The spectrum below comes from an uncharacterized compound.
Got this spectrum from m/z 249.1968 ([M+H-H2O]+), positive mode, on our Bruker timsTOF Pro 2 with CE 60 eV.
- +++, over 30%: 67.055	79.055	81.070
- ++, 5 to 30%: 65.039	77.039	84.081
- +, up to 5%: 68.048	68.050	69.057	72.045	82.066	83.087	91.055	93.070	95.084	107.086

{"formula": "C15H26N2O2", "smiles": "O=C(NCC1(CO)CC1)NC1CC1C1CCCCC1", "name": "1-(2-cyclohexylcyclopropyl)-3-{[1-(hydroxymethyl)cyclopropyl]methyl}urea"}
